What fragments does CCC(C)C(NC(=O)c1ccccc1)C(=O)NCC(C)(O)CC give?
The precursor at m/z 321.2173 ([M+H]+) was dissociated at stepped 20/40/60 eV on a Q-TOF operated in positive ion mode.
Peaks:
S > 30 %:
105.0341 190.1238
M 5–30 %:
77.0391 86.0970 104.1074 218.1184 303.2072
